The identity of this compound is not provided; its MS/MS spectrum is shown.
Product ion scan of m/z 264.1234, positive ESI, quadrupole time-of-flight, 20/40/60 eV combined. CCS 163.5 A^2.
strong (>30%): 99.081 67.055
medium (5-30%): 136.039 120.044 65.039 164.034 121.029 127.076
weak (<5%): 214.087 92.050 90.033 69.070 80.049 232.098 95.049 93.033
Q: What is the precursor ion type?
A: [M+H]+
Q: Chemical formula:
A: C14H17NO4
Q: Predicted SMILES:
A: COCC1(C(=O)Nc2cccc(C(=O)O)c2)CCC1
